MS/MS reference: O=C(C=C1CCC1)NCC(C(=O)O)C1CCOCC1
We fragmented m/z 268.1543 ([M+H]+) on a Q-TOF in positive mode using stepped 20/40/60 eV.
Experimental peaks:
{"peak_list": {"67.0185": [3, "C4H3O+"], "83.0497": [4, "C5H7O+"], "95.0501": [100, "C6H7O+"], "124.0767": [3, "C7H10NO+"], "127.0762": [10, "C7H11O2+"], "139.0758": [4, "C8H11O2+"], "156.1024": [7, "C8H14NO2+"], "174.1129": [4, "C8H16NO3+"], "250.1444": [35, "C14H20NO3+"], "268.1552": [4, "C14H22NO4+"]}}
CCS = 163.4
